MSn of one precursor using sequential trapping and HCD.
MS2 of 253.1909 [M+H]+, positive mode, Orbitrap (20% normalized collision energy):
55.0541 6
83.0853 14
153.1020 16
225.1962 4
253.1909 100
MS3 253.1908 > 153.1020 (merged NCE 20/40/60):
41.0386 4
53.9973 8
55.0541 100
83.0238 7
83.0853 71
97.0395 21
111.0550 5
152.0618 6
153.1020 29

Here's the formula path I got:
C14H25N2O2+ -(C6H12O)-> C8H13N2O+
Formula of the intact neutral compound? C14H24N2O2
SMILES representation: CC(C)CC1COC(C2=NC(CC(C)C)CO2)=N1
